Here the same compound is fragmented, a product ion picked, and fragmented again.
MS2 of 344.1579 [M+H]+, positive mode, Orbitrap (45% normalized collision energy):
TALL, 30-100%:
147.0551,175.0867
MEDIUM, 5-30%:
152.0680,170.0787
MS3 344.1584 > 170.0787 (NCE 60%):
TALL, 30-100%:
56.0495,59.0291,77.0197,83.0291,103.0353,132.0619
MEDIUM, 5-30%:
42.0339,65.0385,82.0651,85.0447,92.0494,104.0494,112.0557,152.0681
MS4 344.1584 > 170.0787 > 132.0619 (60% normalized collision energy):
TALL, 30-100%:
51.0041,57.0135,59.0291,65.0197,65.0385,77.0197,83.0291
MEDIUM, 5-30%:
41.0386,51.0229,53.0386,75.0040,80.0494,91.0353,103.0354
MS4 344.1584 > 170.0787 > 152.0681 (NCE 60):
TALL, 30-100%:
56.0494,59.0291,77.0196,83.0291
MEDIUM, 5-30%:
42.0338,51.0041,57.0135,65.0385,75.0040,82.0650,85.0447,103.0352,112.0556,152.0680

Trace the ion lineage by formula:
C16H21F3N3O2+ -(C10H10N2O)-> C6H11F3NO+ -(FH3O)-> C6H8F2N+
C16H21F3N3O2+ -(C10H10N2O)-> C6H11F3NO+ -(H2O)-> C6H9F3N+
- Predicted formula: C16H20F3N3O2
- Inferred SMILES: O=C(Nc1ccc(C2CCC2)cn1)N1CCC(O)(C(F)(F)F)CC1
